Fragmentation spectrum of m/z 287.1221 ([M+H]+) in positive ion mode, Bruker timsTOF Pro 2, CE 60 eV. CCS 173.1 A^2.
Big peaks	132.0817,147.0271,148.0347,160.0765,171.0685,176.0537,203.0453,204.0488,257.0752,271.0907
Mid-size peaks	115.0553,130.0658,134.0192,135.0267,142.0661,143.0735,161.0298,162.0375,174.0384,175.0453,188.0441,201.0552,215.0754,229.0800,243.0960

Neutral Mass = 286.1140
Precursor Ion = C16H19N2OS+
Formula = C16H18N2OS
Groups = lactam; benzene ring; thiazole
Smiles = CN1C(=O)Cc2cc(-c3csc(C(C)(C)C)n3)ccc21
Name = 5-(2-tert-butyl-1,3-thiazol-4-yl)-1-methyl-2,3-dihydro-1H-indol-2-one
